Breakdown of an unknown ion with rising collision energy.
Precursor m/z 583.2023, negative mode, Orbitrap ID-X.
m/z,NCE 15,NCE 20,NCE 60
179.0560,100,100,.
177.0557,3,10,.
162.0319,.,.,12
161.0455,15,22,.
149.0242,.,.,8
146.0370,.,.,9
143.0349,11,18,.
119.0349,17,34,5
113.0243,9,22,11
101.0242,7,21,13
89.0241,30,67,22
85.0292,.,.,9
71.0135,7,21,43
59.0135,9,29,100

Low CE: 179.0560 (C6H11O6-) most intense. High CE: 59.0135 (C2H3O2-) most intense.
- State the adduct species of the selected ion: [M+HCOO]-
- Write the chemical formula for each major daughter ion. 179.0560 C6H11O6-; 162.0319 C9H6O3-; 161.0455 C6H9O5-; 143.0349 C6H7O4-; 119.0349 C4H7O4-; 113.0243 C5H5O3-; 101.0242 C4H5O3-; 89.0241 C3H5O3-
- Elemental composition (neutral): C26H34O12
- Resolved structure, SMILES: COc1ccc(C(OC2OC(CO)C(O)C(O)C2O)C(CO)Oc2ccc(C=CCO)cc2OC)cc1O
